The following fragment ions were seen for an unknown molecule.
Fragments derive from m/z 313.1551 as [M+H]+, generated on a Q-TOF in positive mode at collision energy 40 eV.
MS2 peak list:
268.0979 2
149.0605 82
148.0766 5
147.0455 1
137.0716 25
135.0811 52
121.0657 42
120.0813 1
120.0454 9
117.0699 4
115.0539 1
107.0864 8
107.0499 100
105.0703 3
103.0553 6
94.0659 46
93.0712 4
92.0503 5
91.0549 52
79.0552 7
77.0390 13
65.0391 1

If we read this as [M+H]+, the neutral should be 313.1551 - 1.0073 = 312.1478 Da.
Got 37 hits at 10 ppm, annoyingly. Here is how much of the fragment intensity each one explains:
C18H20N2O3 +1.4 ppm, 99%
C15H21FN2O4 -2.3 ppm, 100%
C12H21N6O2P +4.7 ppm, 100%
C11H17FN8O2 +6.3 ppm, 100%
Result: C18H20N2O3 (+1.4 ppm, RDBE 10). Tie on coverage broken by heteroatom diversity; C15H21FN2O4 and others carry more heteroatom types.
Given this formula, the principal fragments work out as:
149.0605 C9H9O2+, loss of C9H12N2O
137.0716 C7H9N2O+, loss of C11H12O2
135.0811 C9H11O+, loss of C9H10N2O2
121.0657 C8H9O+, loss of C10H12N2O2
107.0499 C7H7O+, loss of C11H14N2O2
94.0659 C6H8N+, loss of C12H13NO3
91.0549 C7H7+, loss of C11H14N2O3; benzyl/tropylium
Suggested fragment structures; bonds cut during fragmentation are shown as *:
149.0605 *Oc1ccccc1CCC(*)=O
137.0716 *Nc1cccc(C(N)=O)c1
135.0811 *Cc1ccccc1OCC
121.0657 *c1ccccc1OCC
Formula C18H20N2O3 - structure CCOc1ccccc1CCC(=O)Nc1cccc(C(N)=O)c1.
